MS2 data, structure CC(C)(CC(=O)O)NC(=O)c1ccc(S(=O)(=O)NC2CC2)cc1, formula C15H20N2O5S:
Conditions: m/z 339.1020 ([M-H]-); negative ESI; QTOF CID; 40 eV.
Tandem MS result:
120.013 5 C3H6NO2S-
132.082 5 C9H10N-
139.994 5 C6H4O2S-
141.001 48 C6H5O2S-
160.076 2 C10H10NO-
196.044 100 C9H10NO2S-
239.050 11 C10H11N2O3S-
279.081 6 C13H15N2O3S-
Collision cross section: 185.7
